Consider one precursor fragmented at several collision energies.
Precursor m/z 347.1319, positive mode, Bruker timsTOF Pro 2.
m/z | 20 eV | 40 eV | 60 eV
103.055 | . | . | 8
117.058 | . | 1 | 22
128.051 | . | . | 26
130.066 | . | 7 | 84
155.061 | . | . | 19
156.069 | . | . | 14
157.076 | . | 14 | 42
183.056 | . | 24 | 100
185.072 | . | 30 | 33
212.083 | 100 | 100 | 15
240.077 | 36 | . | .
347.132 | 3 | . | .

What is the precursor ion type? [M+H]+. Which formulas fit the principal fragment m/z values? 240.077 C13H10N3O2+; 185.072 C8H10FN2O2+; 183.056 C8H8FN2O2+; 157.076 C10H9N2+; 156.069 C10H8N2+; 155.061 C7H8FN2O+; 130.066 C6H9FNO+. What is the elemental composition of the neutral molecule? C17H16F2N4O2. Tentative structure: C(=O)(CN1Cc2c(cnn2-c2ccccc2)C1=O)N1CC(C(F)F)C1.
